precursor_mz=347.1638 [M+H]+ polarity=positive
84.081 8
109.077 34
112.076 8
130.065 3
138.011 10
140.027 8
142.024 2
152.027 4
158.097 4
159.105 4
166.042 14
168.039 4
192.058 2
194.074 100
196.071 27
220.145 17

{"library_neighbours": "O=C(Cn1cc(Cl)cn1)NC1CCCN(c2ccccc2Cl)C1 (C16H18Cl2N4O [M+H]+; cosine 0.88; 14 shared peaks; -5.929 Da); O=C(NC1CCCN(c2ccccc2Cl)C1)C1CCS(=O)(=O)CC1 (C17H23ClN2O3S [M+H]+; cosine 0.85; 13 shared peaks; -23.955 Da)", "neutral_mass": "346.1560", "formula": "C18H23ClN4O", "precursor_ion": "C18H24ClN4O+", "fragments": "220.145 C12H18N3O+, 194.074 C11H13ClN+, 109.077 C6H9N2+", "diagnostic_ions": "84.081 = tetrahydropyridinium (piperidine type)", "smiles": "Cc1n[nH]c(C)c1CC(=O)NC1CCCN(c2ccccc2Cl)C1", "name": "N-[1-(2-chlorophenyl)piperidin-3-yl]-2-(3,5-dimethyl-1H-pyrazol-4-yl)acetamide", "instrument": "Bruker timsTOF Pro 2", "collision_energy": "40 eV", "ccs": "183.0"}
